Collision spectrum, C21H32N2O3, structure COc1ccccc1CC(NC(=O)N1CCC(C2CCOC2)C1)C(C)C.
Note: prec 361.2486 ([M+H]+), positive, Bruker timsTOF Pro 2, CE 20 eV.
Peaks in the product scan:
> 30 %:
361.249, 142.123, 121.065, 185.129
5–30 %:
168.102
≤ 5 %:
140.107, 177.128, 91.055
Ion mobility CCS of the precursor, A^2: 189.8
